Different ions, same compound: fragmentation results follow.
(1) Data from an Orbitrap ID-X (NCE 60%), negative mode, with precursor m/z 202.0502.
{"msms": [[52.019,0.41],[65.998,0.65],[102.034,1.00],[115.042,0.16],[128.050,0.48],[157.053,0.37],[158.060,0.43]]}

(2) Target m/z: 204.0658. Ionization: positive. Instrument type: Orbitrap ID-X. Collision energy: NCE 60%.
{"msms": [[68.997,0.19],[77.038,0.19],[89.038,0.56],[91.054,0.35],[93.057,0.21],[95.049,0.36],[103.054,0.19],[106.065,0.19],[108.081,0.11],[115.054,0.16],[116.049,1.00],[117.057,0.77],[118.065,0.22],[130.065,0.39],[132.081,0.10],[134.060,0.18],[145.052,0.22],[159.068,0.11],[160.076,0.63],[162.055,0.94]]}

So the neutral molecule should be 203.0575 from 202.0502 as [M-H]-; 203.0585 from 204.0658 as [M+H]+.
{"formula": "C11H9NO3", "fragments": "from the [M+H]+ precursor, 162.055 C9H8NO2+; 160.076 C10H10NO+; 130.065 C9H8N+; 117.057 C8H7N+; 116.049 C8H6N+", "smiles": "Cn1c(C(=O)O)cc(=O)c2ccccc21"}
